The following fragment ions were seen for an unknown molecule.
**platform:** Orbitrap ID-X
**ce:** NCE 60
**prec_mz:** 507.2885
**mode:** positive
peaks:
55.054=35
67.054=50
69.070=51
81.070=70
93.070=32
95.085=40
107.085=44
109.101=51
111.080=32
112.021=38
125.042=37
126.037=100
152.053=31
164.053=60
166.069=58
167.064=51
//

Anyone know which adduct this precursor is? [M+H]+
Annotated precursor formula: C27H43N2O5S+
Loss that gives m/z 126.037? C21H35NO5
Neutral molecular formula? C27H42N2O5S
What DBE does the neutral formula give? 8
What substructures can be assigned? lactam, ketone, alcohol, thiazole, epoxide
2D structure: C1(C)CCCC2(C)OC2CC(C(C)=Cc2csc(C)n2)NC(=O)CC(O)C(C)(C)C(=O)C(C)C1O
Known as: Ixabepilone
